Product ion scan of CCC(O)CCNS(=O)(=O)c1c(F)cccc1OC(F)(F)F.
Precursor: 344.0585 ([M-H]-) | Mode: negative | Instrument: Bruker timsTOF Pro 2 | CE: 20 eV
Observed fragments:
84.991 39, 107.976 11, 202.049 30, 258.061 9, 266.011 28, 267.990 6, 324.052 100, 344.059 90
